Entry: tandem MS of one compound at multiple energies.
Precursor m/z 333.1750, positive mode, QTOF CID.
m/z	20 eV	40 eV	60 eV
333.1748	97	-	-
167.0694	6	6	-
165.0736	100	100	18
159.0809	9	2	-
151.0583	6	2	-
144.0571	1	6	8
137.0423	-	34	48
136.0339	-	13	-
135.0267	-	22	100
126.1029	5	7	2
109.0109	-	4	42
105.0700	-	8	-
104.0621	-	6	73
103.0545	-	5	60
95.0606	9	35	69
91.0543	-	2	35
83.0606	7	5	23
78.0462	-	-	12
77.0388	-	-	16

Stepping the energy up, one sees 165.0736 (C10H13S+) lose its lead to 135.0267 (C8H7S+).
{"adduct": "[M+H]+", "formula": "C17H24N4OS", "smiles": "CCSc1ccc(C(C)NC(=O)N(C)Cc2cnn(C)c2)cc1"}
